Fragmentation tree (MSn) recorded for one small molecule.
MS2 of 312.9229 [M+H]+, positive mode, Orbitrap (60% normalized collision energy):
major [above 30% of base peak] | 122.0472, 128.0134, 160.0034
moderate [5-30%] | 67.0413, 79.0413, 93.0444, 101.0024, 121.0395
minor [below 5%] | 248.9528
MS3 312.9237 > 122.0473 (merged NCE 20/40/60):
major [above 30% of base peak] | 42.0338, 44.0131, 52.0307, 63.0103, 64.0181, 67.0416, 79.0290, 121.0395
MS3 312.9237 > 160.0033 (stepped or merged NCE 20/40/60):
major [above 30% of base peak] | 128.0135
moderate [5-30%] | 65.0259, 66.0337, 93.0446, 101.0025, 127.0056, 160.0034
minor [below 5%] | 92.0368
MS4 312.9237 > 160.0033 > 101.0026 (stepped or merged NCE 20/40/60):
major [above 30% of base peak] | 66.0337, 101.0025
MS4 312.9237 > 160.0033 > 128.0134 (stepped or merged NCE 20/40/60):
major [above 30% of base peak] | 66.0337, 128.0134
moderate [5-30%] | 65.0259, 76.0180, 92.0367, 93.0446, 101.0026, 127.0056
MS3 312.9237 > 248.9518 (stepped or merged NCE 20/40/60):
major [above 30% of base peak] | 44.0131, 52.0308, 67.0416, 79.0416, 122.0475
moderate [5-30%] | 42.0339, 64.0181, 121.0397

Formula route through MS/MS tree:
C7H7ClIN2O2+ -(CHClIO)-> C6H6N2O+
C7H7ClIN2O2+ -(CHClO)-> C6H6IN2O+
{"formula": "C7H6ClIN2O2", "smiles": "COC(=O)c1cc(N)nc(Cl)c1I", "name": "Methyl 6-amino-2-chloro-3-iodoisonicotinate"}
